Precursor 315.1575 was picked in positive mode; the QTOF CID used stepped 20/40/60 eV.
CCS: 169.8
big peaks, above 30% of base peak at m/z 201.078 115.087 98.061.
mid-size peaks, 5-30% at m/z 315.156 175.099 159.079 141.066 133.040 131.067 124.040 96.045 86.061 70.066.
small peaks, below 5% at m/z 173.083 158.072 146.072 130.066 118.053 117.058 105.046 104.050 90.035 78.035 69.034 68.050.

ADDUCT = [M+H]+
NEUTRAL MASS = 314.1491
FORMULA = C15H18N6O2
DIAGNOSTIC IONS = 70.066 = pyrrolinium (proline/pyrrolidine immonium)
RDBE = 10
SMILES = NC(=O)C1CCN(C(=O)NCc2ccnc(-n3cccn3)c2)C1
